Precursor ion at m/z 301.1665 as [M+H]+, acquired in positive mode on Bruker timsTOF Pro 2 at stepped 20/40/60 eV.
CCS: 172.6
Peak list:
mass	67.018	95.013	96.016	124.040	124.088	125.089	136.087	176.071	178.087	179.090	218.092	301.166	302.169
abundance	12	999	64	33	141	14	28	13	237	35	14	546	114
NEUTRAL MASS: 300.1586
FRAGMENTS: 178.087 C10H12NO2+; 124.088 C6H10N3+; 95.013 C5H3O2+
FORMULA: C16H20N4O2
GROUPS: amide; piperidine; furan
SMILES: Cc1ccc(N(C)C2CCN(C(=O)c3ccoc3)CC2)nn1
NAME: N-[1-(furan-3-carbonyl)piperidin-4-yl]-N,6-dimethylpyridazin-3-amine
